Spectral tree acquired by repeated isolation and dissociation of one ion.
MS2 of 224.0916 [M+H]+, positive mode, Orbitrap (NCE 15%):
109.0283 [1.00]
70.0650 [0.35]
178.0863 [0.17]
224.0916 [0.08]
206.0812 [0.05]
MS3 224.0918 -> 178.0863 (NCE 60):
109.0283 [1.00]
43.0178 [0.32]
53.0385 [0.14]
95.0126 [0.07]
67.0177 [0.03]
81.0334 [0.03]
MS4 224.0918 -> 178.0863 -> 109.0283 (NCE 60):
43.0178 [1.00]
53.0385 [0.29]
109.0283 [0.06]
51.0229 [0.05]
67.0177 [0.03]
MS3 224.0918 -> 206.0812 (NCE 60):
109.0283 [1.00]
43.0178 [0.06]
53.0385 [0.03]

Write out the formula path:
C11H14NO4+ -(CH2O2)-> C10H12NO2+ -(C4H7N)-> C6H5O2+
C11H14NO4+ -(H2O)-> C11H12NO3+
FORMULA: C11H13NO4
SMILES: Cc1occc1C(=O)NC1(C(=O)O)CCC1
